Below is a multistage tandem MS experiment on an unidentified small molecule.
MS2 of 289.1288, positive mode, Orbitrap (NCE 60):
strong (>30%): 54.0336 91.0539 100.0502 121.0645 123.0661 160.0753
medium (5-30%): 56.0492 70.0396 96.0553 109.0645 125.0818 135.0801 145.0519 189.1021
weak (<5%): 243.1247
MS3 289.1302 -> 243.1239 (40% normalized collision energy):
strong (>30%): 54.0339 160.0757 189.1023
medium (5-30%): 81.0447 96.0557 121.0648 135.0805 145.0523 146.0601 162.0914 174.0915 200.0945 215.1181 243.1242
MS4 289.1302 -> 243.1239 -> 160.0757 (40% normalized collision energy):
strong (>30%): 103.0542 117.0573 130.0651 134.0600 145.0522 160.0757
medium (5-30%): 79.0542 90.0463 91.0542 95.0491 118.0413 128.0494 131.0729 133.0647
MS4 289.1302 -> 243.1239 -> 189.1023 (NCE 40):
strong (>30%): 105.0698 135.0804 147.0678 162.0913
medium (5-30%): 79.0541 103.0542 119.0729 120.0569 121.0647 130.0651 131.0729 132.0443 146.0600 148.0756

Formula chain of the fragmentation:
C14H17N4O3+ -(CH2O2)-> C13H15N4O+ -(C3H5N3)-> C10H10NO+
C14H17N4O3+ -(CH2O2)-> C13H15N4O+ -(C2H2N2)-> C11H13N2O+
- Ionization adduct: [M+H]+
- Neutral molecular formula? C14H16N4O3
- Which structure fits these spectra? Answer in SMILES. COc1cccc(C(O)C(=O)N2CCn3cnnc3C2)c1
